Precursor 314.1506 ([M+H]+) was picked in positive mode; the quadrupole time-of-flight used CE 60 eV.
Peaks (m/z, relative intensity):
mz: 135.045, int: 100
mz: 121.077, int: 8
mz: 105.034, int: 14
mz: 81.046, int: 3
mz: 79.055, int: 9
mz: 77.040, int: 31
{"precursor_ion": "C17H20N3O3+", "fragments": "135.045 C8H7O2+, 105.034 C7H5O+, 77.040 C6H5+", "formula": "C17H19N3O3", "rdbe": "10", "name": "N-[(1,3-dioxaindan-5-yl)methyl]-N-methyl-5H,6H,7H,8H-imidazo[1,5-a]pyridine-6-carboxamide", "smiles": "C(=O)(C1CCc2cncn2C1)N(C)Cc1ccc2c(c1)OCO2"}
